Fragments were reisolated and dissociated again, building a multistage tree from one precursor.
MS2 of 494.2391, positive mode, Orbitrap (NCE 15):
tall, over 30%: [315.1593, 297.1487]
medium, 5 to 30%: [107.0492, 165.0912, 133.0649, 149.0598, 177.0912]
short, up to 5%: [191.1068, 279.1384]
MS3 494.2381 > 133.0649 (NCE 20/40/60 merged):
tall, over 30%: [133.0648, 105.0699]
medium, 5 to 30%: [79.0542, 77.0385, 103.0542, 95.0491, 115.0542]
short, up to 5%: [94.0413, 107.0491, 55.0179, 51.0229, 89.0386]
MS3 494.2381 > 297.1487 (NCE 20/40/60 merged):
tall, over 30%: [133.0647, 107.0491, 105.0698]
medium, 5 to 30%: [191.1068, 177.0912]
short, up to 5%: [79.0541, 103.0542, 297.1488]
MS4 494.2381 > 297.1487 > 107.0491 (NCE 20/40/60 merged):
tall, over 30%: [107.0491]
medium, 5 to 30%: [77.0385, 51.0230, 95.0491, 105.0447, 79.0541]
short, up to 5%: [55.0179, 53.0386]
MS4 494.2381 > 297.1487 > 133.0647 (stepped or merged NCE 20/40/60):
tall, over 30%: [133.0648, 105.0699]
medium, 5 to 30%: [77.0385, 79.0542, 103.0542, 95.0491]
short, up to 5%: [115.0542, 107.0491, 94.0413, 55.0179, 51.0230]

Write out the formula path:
C25H36NO9+ -(C16H27NO8)-> C9H9O+
C25H36NO9+ -(C6H15NO6)-> C19H21O3+ -(C12H14O2)-> C7H7O+
C25H36NO9+ -(C6H15NO6)-> C19H21O3+ -(C10H12O2)-> C9H9O+
{"adduct": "[M+NH4]+", "formula": "C25H32O9", "class": "Diarylheptanoids / Linear diarylheptanoids", "np_class": "Shikimates and Phenylpropanoids / Diarylheptanoids", "smiles": "O=C(CCc1ccc(O)cc1)CC(CCc1ccc(O)cc1)OC1OC(CO)C(O)C(O)C1O", "name": "1,7-bis(4-hydroxyphenyl)-5-[(2R,3R,4S,5S,6R)-3,4,5-trihydroxy-6-(hydroxymethyl)oxan-2-yl]oxyheptan-3-one", "reported_from": "Betula platyphylla, Betula pendula and others"}
